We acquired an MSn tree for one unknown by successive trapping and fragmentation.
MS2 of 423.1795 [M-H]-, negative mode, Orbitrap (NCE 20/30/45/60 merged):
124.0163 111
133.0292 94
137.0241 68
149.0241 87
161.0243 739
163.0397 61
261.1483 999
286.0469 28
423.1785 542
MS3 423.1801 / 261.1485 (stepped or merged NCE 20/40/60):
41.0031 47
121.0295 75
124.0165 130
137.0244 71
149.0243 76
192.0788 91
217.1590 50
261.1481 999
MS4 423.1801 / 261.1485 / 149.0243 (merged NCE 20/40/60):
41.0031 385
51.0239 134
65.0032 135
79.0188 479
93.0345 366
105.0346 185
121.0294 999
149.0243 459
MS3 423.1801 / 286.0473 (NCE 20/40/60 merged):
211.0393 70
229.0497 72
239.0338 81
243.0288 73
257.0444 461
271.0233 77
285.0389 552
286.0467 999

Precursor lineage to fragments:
C25H27O6-, minus C9H6O3 gives C16H21O3-, minus C8H16 gives C8H5O3-
C25H27O6-, minus C10H17 gives C15H10O6-
Formula: C25H28O6
Class: Isoflavans
Np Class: Shikimates and Phenylpropanoids / Isoflavonoids
Name: Orientanol E
Smiles: O=C1c2c(O)c(CC=C(C)C)c(O)c(CC=C(C)C)c2OCC1c1ccc(O)cc1O
